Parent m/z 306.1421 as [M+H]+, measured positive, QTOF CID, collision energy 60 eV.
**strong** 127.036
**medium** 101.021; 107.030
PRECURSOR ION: C16H18F2N3O+
FRAGMENTS: 127.036 C7H5F2+
FORMULA: C16H17F2N3O
SMILES: Fc1cccc(F)c1CN1CCC(Oc2cnccn2)CC1
